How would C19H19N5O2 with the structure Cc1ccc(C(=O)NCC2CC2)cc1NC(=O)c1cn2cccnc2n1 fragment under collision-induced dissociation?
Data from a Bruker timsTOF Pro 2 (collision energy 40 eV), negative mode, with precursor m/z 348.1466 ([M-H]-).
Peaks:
91.031:8 92.026:9 94.041:3 118.040:100[C6H4N3-] 132.045:98[C8H6NO-] 187.051:4[C10H7N2O2-] 229.099:71[C13H13N2O2-] 232.075:4 233.084:5[C14H9N4-] 288.087:2[C16H10N5O-] 330.137:14[C19H16N5O-]
